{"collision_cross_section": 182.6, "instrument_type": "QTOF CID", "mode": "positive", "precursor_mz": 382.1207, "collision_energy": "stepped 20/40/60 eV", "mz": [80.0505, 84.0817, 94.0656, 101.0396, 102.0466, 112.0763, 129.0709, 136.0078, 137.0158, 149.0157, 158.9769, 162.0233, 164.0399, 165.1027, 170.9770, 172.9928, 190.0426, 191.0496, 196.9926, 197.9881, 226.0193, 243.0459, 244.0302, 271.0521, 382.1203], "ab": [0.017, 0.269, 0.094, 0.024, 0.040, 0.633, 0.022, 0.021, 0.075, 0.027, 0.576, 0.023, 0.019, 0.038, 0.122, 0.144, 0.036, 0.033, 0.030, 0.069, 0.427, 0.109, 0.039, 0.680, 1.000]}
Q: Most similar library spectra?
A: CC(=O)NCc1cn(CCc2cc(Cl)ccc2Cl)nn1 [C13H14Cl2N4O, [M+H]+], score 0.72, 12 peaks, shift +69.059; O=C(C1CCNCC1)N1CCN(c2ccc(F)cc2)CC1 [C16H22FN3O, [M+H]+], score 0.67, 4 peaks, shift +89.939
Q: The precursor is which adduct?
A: [M+H]+
Q: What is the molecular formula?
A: C17H21Cl2N5O
Q: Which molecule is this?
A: N-({1-[2-(2,5-dichlorophenyl)ethyl]-1H-1,2,3-triazol-4-yl}methyl)piperidine-4-carboxamide
Q: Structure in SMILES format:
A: O=C(NCc1cn(CCc2cc(Cl)ccc2Cl)nn1)C1CCNCC1
